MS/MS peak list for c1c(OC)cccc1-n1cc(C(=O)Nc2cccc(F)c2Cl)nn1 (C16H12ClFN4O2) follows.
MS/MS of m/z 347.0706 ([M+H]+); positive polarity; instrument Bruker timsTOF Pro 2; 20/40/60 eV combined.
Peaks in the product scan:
strong (>30%): 131.037 132.045 134.061 146.061 147.068 159.033 174.056 202.062 [C10H8N3O2+]
